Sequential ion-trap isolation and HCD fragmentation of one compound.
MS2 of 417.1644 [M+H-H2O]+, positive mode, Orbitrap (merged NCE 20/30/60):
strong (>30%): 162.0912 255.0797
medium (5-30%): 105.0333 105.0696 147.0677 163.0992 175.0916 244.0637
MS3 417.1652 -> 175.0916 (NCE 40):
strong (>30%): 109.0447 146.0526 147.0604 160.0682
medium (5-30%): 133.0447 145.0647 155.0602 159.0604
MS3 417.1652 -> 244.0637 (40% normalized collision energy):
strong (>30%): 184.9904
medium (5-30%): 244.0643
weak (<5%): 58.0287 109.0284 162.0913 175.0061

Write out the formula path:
C22H26FN2O3S+ -(C10H14N2O3S)-> C12H12F+
FORMULA	C22H27FN2O4S
SMILES	CCN(C)C(=O)c1cccc(S(=O)(=O)N2CCC(O)(Cc3ccccc3F)CC2)c1
